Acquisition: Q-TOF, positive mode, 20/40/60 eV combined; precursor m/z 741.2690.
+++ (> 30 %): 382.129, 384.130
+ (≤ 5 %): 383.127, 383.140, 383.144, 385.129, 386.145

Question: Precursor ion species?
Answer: [2M+Na]+
Question: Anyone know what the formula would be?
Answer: C19H22ClN3O2
